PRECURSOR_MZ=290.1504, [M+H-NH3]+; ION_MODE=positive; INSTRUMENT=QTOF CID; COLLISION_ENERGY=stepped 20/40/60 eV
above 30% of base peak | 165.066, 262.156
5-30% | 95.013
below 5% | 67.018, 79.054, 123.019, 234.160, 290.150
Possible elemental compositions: C15H22N4O3 (+1.6 ppm), C12H23FN4O4 (-2.2 ppm), C13H27N2O4P (-3.8 ppm), C15H25ClF2N2 (+7.3 ppm), C13H21F3N4O (+9.6 ppm); 15 CHNOPSFCl formulas within 10 ppm. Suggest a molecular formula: C15H22N4O3. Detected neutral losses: CO (carbon monoxide) to 262.156. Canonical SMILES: CCCn1nc(C(=O)N(C)C2(C(N)=O)CCCC2)ccc1=O.
